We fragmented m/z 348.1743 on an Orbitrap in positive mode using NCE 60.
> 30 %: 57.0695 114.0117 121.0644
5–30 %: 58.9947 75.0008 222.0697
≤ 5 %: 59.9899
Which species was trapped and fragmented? [M+H]+. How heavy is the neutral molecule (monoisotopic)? 347.1667. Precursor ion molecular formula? C18H26N3O2S+. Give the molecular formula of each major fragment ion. 222.0697 C10H12N3OS+; 121.0644 C8H9O+; 114.0117 C3H4N3S+; 57.0695 C4H9+. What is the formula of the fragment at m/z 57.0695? C4H9+. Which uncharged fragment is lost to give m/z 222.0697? C8H14O. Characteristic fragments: 121.0644 = methoxybenzyl; 57.0695 = butyl cation. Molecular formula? C18H25N3O2S. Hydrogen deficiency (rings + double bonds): 8. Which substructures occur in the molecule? amide, methoxy, benzene ring. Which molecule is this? 2-ethyl-N-[5-(4-methoxybenzyl)-1,3,4-thiadiazol-2-yl]hexanamide. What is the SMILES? CCCCC(CC)C(=O)Nc1nnc(Cc2ccc(OC)cc2)s1.
